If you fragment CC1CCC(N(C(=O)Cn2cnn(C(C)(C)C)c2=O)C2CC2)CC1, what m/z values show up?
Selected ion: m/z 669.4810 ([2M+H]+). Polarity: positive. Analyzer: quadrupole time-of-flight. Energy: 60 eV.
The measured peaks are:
**faint (below 5%)** 97.1020 [C7H13+]
**moderate (5-30%)** 98.0354 [C3H4N3O+], 182.0918 [C8H12N3O2+], 335.2456 [C18H31N4O2+]
**intense (above 30% of base peak)** 126.0302 [C4H4N3O2+], 154.1594 [C10H20N+], 183.0879 [C7H11N4O2+], 279.1824 [C14H23N4O2+]
